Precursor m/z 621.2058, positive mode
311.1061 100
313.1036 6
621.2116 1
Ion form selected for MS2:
[2M+H]+
Neutral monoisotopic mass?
310.0987
Neutral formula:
C14H18N2O4S
Major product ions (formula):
311.1061 C14H19N2O4S+
Instrument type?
Bruker timsTOF Pro 2
CE:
20 eV
Collision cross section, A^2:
229.4
